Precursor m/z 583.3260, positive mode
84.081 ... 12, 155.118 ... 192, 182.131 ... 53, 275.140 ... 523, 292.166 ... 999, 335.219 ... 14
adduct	[2M+H]+
formula	C15H21N3O3
groups	amide, primary amine, benzene ring, piperidine
smiles	NC(=O)c1ccc(OCCC(=O)N2CCCC(N)C2)cc1
instrument	Bruker timsTOF Pro 2
collision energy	40 eV
ccs	222.1
